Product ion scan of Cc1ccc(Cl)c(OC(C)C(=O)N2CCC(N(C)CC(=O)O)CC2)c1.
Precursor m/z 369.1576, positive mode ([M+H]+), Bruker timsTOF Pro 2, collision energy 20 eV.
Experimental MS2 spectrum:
dominant (30-100%): 280.1105 / 369.1570
intermediate (5-30%): 84.0815 / 110.0974 / 169.0422 / 252.1158
minor (0-5%): 102.0551 / 138.0913 / 139.0988 / 198.0675 / 226.0625 / 268.1106 / 351.1494
Ion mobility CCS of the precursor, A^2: 182.8
